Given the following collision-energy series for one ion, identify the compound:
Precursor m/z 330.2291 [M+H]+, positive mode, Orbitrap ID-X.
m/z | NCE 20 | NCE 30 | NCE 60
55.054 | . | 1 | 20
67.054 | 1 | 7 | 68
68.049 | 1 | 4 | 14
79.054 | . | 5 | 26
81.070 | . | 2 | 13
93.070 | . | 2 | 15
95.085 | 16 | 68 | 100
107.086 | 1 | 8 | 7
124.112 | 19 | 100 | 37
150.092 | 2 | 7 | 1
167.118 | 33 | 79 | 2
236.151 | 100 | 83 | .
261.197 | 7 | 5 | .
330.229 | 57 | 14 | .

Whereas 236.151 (C11H18N5O+) is the most intense fragment under gentle conditions, 95.085 (C7H11+) prevails under harsh ones.
- Main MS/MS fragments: 236.151 C11H18N5O+, 167.118 C9H15N2O+, 124.112 C8H14N+, 95.085 C7H11+, 93.070 C7H9+, 81.070 C6H9+, 79.054 C6H7+, 68.049 C4H6N+
- Assigned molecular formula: C18H27N5O
- Report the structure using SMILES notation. O=C(NC1CCCC12CC2)N1CC(Cn2cnnc2)C2(CCC2)C1
